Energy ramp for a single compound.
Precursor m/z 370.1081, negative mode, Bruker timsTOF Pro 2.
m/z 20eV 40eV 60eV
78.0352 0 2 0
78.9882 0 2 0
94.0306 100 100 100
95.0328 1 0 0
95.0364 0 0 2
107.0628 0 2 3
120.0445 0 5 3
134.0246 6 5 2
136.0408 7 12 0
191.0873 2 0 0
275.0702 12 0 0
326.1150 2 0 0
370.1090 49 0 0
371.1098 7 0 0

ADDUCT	[M-H]-
FRAGMENTS	275.0702 C10H15N2O5S-; 136.0408 C7H6NO2-; 94.0306 C5H4NO-
FORMULA	C15H21N3O6S
SMILES	CS(=O)(=O)N1CCC(N(CC(=O)O)C(=O)COc2cccnc2)CC1
